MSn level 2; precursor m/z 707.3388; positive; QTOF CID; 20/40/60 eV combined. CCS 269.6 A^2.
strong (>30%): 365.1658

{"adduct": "[2M+Na]+", "formula": "C17H24F2N2O3"}
